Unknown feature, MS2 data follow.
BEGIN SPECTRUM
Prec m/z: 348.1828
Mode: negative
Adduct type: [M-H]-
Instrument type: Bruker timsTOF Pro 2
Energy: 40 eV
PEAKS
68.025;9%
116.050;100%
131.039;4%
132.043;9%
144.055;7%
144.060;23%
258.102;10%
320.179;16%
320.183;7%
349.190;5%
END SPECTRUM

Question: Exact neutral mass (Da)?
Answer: 349.1903
Question: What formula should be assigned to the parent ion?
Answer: C20H22N5O-
Question: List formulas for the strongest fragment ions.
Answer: 131.039 C8H5NO-; 68.025 C2H2N3-
Question: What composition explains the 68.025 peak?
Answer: C2H2N3-
Question: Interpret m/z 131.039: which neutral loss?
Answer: C12H17N4
Question: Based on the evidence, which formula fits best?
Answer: C20H23N5O
Question: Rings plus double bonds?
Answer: 12
Question: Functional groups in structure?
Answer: amide; tertiary amine; benzene ring
Question: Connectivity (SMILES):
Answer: CCN(CC)Cc1ccccc1NC(=O)c1cccc(-n2ccnn2)c1
